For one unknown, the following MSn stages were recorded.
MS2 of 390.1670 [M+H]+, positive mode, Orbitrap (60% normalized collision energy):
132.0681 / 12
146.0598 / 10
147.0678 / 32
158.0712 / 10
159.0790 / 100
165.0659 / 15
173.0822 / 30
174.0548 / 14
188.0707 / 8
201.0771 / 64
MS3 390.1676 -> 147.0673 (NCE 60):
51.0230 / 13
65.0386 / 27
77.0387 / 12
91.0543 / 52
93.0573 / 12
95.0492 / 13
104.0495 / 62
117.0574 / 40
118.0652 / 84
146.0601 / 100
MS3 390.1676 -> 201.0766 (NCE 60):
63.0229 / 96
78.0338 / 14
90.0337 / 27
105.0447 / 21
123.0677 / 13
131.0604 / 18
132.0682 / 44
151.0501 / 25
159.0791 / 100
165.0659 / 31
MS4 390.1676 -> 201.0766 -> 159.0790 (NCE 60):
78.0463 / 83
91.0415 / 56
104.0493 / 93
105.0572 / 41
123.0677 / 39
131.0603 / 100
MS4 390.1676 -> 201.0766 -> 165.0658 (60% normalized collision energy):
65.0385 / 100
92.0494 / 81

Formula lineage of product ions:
C20H20N7O2+ -(C10H11N3O)-> C10H9N4O+ -(CNO)-> C9H9N3+
- Which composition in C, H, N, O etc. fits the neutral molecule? C20H19N7O2
- Structure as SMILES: COc1ccc(-n2nnc(C(=O)NCc3ccnc(-n4ccnc4)c3)c2C)cc1
